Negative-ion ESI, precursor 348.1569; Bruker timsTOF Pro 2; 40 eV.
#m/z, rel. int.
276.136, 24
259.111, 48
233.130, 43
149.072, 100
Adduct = [M-H]-
Candidate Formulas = C9H25ClFN7O4 (+0.3 ppm), C17H23N3O5 (+1.2 ppm), C11H25F2N3O7 (-5.4 ppm), C17H23F4NO2 (-6.6 ppm); 51 CHNOPSFCl formulas within 10 ppm
Formula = C17H23N3O5
Fragments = 276.136 C14H18N3O3-; 259.111 C14H15N2O3-; 233.130 C13H17N2O2-; 149.072 C8H9N2O-
Smiles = C(CC(=O)O)N(CC1CCCO1)C(=O)c1ccc(CNC(N)=O)cc1
